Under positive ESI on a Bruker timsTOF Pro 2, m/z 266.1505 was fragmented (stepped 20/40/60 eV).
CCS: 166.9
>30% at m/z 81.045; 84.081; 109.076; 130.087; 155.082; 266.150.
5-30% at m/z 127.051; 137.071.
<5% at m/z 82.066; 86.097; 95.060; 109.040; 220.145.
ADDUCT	[M+H]+
FORMULA	C13H19N3O3
GROUPS	carboxylic acid; amide; piperidine; pyrazole
SMILES	CCn1cc(CC(=O)N2CCCCC2C(=O)O)cn1
NAME	(2R)-1-[2-(1-ethyl-1H-pyrazol-4-yl)acetyl]piperidine-2-carboxylic acid
